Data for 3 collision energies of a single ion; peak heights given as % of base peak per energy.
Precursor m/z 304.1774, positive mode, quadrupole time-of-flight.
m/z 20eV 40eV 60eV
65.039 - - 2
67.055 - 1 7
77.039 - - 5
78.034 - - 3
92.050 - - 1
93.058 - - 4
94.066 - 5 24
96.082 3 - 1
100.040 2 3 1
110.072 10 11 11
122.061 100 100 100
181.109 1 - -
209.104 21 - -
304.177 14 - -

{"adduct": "[M+H]+", "formula": "C15H21N5O2", "smiles": "Cc1n[nH]c(C2CC(OC)CN2C(=O)c2ccc(C)n2C)n1"}
